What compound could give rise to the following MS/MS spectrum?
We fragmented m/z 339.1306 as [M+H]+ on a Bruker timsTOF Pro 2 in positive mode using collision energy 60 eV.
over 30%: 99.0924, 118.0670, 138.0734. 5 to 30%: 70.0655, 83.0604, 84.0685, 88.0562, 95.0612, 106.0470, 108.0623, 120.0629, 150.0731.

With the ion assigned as [M+H]+, the free molecule has mass 339.1306 - 1.0073 = 338.1233.
Formula: C12H20F2N4O3S, +2.7 ppm, RDBE 4 (one of 70 candidates at 10 ppm).
Sub-formulas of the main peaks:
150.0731 C6H10F2NO+, loss of C6H11N3O2S
138.0734 C5H10F2NO+, loss of C7H11N3O2S
118.0670 C5H9FNO+, loss of C7H12FN3O2S
108.0623 C4H8F2N+, loss of C8H13N3O3S
106.0470 C4H6F2N+, loss of C8H15N3O3S
99.0924 C5H11N2+, loss of C7H10F2N2O3S
88.0562 C4H7FN+, loss of C8H14FN3O3S
84.0685 C4H8N2+, loss of C8H13F2N2O3S
70.0655 C4H8N+, loss of C8H13F2N3O3S
Observed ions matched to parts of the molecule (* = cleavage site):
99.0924 *CN1CCN(*)CC1
84.0685 *N1CCN(*)CC1
In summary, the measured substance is Cc1nc(S(=O)(=O)N2CCN(CC(F)(F)CO)CC2)cn1C, of composition C12H20F2N4O3S.
